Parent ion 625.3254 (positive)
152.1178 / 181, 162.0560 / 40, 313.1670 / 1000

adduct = [2M+H]+
formula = C17H20N4O2
smiles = O=C(c1ccc(C2CC2)nc1O)N1CCCC(c2ccn[nH]2)C1
instrument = Bruker timsTOF Pro 2
collision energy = 40 eV
ccs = 240.0
